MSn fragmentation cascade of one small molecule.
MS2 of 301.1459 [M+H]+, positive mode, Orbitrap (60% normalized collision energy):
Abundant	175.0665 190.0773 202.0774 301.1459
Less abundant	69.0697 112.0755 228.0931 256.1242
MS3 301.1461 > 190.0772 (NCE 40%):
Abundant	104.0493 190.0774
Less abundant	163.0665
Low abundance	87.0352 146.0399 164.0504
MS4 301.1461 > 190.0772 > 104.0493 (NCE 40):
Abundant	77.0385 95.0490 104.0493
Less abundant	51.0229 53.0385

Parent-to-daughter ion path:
C16H18FN4O+ -(C6H9NO)-> C10H9FN3+
Formula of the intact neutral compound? C16H17FN4O
Molecule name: N-(5-Fluoro-6-phenylpyrimidin-4-yl)piperidine-4-carboxamide
Please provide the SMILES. c1(-c2ncnc(NC(=O)C3CCNCC3)c2F)ccccc1
